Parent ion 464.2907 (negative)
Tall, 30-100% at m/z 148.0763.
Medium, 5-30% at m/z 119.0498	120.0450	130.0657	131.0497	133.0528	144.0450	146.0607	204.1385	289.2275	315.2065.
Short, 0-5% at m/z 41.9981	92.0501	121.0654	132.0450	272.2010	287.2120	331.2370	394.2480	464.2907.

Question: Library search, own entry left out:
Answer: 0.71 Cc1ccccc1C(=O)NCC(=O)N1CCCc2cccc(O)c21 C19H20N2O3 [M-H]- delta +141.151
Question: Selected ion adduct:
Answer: [M-H]-
Question: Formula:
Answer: C28H39N3O3
Question: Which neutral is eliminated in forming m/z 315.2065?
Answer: C9H11NO
Question: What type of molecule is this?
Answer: Piperidines / Phenylpiperidines
Question: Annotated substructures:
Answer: amide, phenol, secondary amine, tertiary amine, benzene ring, piperidine
Question: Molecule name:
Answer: JDTic
Question: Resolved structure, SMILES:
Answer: C(C(NC(=O)C1Cc2ccc(O)cc2CN1)C(C)C)N1CCC(C)(c2cccc(O)c2)C(C)C1
Question: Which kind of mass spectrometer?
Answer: Orbitrap ID-X
Question: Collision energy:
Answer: 60% (normalized)
